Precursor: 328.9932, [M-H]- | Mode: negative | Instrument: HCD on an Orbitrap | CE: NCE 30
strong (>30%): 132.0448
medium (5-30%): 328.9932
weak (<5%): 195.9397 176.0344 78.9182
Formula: C15H11BrN2O2
Which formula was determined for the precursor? C15H10BrN2O2-
Product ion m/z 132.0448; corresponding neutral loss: C7H4BrNO
Detected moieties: amide, benzene ring, pyridine, furan, aryl bromide
Tentative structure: Cc1ccc2oc(C(=O)Nc3cccc(Br)c3)cc2n1
